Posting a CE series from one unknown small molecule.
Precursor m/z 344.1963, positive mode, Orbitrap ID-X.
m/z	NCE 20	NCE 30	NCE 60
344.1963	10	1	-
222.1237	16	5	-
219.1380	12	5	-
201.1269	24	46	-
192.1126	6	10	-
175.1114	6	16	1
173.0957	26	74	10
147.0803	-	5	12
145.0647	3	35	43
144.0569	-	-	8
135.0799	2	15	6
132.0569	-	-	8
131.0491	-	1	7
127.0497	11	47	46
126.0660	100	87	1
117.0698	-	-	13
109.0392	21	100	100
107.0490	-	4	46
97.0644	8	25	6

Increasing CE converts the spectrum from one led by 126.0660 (C5H8N3O+) to one led by 109.0392 (C5H5N2O+).
{"adduct": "[M+H]+", "fragments": "222.1237 C11H16N3O2+; 219.1380 C14H19O2+; 201.1269 C14H17O+; 175.1114 C12H15O+; 173.0957 C12H13O+; 147.0803 C10H11O+; 145.0647 C10H9O+; 135.0799 C9H11O+", "formula": "C19H25N3O3", "smiles": "c1cc(OCC)ccc1C1(CNC(=O)c2ccn(C)n2)CCOCC1"}
